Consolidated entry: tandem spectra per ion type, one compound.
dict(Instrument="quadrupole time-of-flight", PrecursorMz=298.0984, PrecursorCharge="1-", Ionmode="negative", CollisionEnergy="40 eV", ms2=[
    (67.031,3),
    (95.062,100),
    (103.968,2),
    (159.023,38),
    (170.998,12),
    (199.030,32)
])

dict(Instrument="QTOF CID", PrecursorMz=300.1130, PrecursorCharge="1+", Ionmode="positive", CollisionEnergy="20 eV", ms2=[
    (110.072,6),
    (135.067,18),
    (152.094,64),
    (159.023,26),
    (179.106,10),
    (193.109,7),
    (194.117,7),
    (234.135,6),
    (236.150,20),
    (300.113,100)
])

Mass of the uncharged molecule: 299.1057 from 298.0984 as [M-H]-; 299.1057 from 300.1130 as [M+H]+.
FORMULA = C11H17N5O3S
FRAGMENTS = from the [M-H]- precursor, 159.023 C5H7N2O2S-, 95.062 C5H7N2-, 67.031 C3H3N2-
SMILES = CC(C)(C)c1nc(NS(=O)(=O)c2cnn(CC)c2)no1
NAME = N-(5-tert-butyl-1,2,4-oxadiazol-3-yl)-1-ethyl-1H-pyrazole-4-sulfonamide
